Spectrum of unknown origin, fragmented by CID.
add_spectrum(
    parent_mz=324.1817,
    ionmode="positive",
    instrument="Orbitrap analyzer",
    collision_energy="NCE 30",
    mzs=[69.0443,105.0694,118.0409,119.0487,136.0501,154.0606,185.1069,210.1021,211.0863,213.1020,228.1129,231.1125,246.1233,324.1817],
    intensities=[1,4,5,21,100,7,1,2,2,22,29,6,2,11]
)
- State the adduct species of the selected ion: [M+H]+
- Molecular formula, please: C18H21N5O
- Translate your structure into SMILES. Cc1cc(C)n(Cc2cccc(C(=O)Nc3c(C)n[nH]c3C)c2)n1
